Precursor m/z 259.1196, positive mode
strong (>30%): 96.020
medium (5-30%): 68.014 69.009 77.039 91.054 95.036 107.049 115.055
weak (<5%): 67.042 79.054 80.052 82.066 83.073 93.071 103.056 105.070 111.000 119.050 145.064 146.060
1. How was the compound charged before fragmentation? [M+H]+
2. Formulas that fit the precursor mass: C13H14N4O2 (+2.5 ppm), C11H19N2O3P (-3.9 ppm), C13H22OS2 (+4.3 ppm), C7H16F2N4O4 (-6.3 ppm), C8H14F4N4O (+7.6 ppm); 16 CHNOPSFCl formulas within 10 ppm
3. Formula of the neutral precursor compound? C13H14N4O2
4. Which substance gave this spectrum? 3-methyl-4-(1H-1,2,3-triazole-4-carbonyl)-2,3,4,5-tetrahydro-1,4-benzoxazepine
5. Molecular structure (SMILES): n1n[nH]cc1C(=O)N1Cc2ccccc2OCC1C
6. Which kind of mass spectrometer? Bruker timsTOF Pro 2
7. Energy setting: 60 eV
8. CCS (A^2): 156.2
